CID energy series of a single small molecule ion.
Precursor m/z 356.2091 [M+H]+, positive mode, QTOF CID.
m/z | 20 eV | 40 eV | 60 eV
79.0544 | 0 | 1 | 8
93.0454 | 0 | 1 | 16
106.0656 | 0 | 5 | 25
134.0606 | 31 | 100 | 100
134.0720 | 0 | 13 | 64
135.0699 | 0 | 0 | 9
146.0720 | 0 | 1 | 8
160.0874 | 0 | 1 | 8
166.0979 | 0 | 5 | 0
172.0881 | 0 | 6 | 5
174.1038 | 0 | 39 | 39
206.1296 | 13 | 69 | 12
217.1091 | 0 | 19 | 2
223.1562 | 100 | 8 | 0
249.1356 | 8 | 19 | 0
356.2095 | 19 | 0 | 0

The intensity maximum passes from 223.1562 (C11H19N4O+) at low energy to 134.0606 (C8H8NO+) at high energy.
Question: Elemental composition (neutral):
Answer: C19H25N5O2
Question: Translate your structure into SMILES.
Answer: COC1CC(CNC(=O)Cc2ccncc2C)N(c2cc(C)ncn2)C1
